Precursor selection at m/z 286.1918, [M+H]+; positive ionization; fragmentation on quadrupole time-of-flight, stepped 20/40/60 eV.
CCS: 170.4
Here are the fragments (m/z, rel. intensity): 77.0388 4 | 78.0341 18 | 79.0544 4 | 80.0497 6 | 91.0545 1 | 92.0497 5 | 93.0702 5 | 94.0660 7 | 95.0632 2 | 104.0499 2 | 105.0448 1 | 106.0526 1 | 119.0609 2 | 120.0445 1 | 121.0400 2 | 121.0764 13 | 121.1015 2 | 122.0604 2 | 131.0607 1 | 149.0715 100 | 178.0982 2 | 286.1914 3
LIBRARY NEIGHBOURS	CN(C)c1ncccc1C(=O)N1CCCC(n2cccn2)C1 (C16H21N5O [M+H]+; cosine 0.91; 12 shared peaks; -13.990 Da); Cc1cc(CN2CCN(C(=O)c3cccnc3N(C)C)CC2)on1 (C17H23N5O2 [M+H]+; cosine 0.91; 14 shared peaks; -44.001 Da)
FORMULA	C17H23N3O
SMILES	CN(C)c1ncccc1C(=O)N1CC2(CCC2)C1C1CC1
NAME	3-{1-cyclopropyl-2-azaspiro[3.3]heptane-2-carbonyl}-N,N-dimethylpyridin-2-amine
